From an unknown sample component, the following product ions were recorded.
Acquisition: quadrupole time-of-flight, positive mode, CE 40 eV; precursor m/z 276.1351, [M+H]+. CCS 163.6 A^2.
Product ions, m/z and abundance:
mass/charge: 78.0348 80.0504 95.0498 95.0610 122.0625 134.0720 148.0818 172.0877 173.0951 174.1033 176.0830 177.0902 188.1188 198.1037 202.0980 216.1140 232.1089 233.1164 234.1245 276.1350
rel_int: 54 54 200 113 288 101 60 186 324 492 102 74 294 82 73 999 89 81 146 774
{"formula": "C14H17N3O3", "smiles": "COC(=O)C1CCn2c(nnc2-c2cc(C)oc2C)C1"}
